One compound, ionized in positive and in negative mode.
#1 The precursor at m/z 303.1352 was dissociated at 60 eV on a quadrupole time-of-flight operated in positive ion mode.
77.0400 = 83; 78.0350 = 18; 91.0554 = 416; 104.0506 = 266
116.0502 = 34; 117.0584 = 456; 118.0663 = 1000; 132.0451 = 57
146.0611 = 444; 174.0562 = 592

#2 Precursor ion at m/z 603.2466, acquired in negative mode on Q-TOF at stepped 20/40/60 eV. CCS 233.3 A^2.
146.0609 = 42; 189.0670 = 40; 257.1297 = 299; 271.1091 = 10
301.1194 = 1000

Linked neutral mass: 302.1279 from 303.1352 as [M+H]+, 302.1269 from 603.2466 as [2M-H]-
{"formula": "C16H18N2O4", "fragments": "from the [2M-H]- precursor, 301.1194 C16H17N2O4-; 257.1297 C15H17N2O2-; 189.0670 C10H9N2O2-; 146.0609 C9H8NO-", "smiles": "CC1(C(=O)O)CCN(C(=O)c2ccc3c(c2)CCC(=O)N3)C1"}
